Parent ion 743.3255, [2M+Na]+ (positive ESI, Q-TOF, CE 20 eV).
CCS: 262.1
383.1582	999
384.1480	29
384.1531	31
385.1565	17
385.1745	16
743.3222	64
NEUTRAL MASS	360.1685
FORMULA	C19H24N2O5
FRAGMENTS	383.1582 C19H24N2NaO5+
